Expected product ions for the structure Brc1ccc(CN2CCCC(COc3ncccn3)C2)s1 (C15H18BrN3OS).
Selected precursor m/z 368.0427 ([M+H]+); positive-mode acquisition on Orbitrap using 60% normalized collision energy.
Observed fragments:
strong (>30%): 174.9212 [C5H4BrS+]
medium (5-30%): 96.0025 [C5H4S+] 98.0960 [C6H12N+]
